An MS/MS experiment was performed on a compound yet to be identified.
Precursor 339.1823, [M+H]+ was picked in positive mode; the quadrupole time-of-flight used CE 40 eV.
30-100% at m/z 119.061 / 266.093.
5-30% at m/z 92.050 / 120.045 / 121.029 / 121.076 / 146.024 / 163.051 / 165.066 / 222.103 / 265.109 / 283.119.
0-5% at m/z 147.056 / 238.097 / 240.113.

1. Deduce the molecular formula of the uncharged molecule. C19H22N4O2
2. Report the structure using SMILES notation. CCC(C)NC(=O)c1ccc(NC(=O)c2ccnc(C3CC3)n2)cc1
